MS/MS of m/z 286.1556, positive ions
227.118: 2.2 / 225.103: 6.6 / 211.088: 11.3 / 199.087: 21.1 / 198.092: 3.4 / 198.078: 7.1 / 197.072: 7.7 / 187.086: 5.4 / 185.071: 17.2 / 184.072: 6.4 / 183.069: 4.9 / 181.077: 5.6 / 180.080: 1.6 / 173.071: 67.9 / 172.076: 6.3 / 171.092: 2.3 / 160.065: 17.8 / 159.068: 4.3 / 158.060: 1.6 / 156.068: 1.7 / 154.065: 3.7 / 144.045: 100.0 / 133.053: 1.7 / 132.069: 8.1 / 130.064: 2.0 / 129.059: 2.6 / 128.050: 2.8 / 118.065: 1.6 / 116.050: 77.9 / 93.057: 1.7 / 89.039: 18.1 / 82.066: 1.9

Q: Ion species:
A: [M+H]+
Q: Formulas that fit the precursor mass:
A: C7H21FN7O2P (+1.7 ppm), C16H19N3O2 (+2.1 ppm), C10H21F2N3O4 (-5.9 ppm), C8H24ClN7S (-6.7 ppm); 21 CHNOPSFCl formulas within 10 ppm
Q: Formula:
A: C16H19N3O2
Q: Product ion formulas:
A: 173.071 C10H9N2O+, 144.045 C9H6NO+, 116.050 C8H6N+
Q: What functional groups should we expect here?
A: amide; phenol; benzene ring; pyridine; piperidine
Q: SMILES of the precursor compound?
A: CNC(=O)C1CCN(c2ccc3cccc(O)c3n2)CC1
Q: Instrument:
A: Bruker timsTOF Pro 2
Q: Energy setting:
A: 60 eV
Q: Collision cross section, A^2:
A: 166.6
